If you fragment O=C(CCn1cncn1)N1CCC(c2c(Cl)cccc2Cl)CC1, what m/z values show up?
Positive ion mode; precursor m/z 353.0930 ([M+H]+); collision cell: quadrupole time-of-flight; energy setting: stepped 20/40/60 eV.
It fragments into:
284.061:999[C14H16Cl2NO+] 158.977:339[C7H5Cl2+] 353.094:312[C16H19Cl2N4O+] 178.055:197[C11H11Cl+] 143.086:175[C11H11+] 213.024:164[C11H11Cl2+] 177.047:111[C11H10Cl+] 142.078:95[C11H10+] 184.992:85[C9H7Cl2+] 163.031:54[C10H8Cl+] 150.023:51[C9H7Cl+] 124.051:42[C5H6N3O+] 256.029:41[C12H12Cl2NO+] 141.070:40[C11H9+] 230.050:35[C11H14Cl2N+]
Collision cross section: 184.8
